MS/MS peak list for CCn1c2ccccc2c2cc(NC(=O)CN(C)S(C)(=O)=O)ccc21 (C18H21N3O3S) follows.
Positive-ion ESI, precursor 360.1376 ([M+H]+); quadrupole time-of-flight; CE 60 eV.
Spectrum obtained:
| 78.986 | 5 | "CH3O2S+"
| 122.028 | 7 | "C3H8NO2S+"
| 167.073 | 5 |
| 168.081 | 4 | "C12H10N+"
| 178.066 | 5 | "C13H8N+"
| 179.074 | 13 |
| 180.081 | 6 | "C13H10N+"
| 181.078 | 10 |
| 182.085 | 7 |
| 193.078 | 8 |
| 194.088 | 13 |
| 195.092 | 100 | "C13H11N2+"
| 208.104 | 3 |
| 209.108 | 5 | "C14H13N2+"
| 210.116 | 6 |
| 223.087 | 11 | "C14H11N2O+"
Collision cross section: 189.5
